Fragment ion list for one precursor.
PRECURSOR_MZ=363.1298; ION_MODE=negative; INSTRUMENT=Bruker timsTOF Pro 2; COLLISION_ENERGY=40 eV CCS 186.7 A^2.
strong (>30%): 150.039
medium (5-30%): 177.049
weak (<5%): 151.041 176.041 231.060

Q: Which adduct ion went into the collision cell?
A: [M-H]-
Q: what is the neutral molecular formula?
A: C17H21FN4O2S
Q: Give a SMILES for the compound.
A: N#Cc1c(NC(=O)CCN2CC(F)CC2C(N)=O)sc2c1CCCC2
